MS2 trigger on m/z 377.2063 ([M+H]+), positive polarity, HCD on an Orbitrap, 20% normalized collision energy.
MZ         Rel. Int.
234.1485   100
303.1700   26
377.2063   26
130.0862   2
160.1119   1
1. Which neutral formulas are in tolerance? C23H33ClS (-0.3 ppm), C20H28N2O5 (-2.1 ppm), C10H30Cl2N10O (+2.4 ppm); 30 CHNOPSFCl formulas within 5 ppm
2. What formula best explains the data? C20H28N2O5
3. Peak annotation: 303.1700 C17H23N2O3+; 234.1485 C14H20NO2+
4. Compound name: enalapril
5. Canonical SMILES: CCOC(=O)C(CCc1ccccc1)NC(C)C(=O)N1CCCC1C(=O)O
